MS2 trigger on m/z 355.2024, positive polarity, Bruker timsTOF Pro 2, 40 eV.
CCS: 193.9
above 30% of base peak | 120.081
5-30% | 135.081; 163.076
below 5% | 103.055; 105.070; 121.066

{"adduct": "[M+H]+", "neutral_mass": "354.1943", "candidate_formulas": "C21H26N2O3 (+2.2 ppm), C20H31ClO3 (-3.0 ppm), C18H30N2O3S (-7.3 ppm), C16H24F2N6O (-8.0 ppm); 44 CHNOPSFCl formulas within 10 ppm", "formula": "C21H26N2O3", "smiles": "COc1ccc2c(c1)CC(C(=O)Nc1ccc(CCN(C)C)cc1)CO2", "name": "N-{4-[2-(dimethylamino)ethyl]phenyl}-6-methoxy-3,4-dihydro-2H-1-benzopyran-3-carboxamide"}
